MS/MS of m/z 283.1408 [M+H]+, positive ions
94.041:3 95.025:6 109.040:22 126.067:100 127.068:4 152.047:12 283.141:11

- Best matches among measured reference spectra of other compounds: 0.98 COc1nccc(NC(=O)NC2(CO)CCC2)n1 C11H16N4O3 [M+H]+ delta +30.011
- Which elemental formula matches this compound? C12H18N4O4
- Lost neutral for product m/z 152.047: C6H13NO2
- Putative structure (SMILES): COc1nccc(NC(=O)NCC2(O)CCOCC2)n1
- Instrument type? Bruker timsTOF Pro 2
- Energy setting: 20/40/60 eV combined
- CCS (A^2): 167.8
